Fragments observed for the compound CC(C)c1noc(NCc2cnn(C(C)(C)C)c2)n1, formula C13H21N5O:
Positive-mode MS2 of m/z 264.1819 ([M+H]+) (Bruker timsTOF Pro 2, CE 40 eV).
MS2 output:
81.0452 100
86.0354 3
124.0512 13
128.0826 20
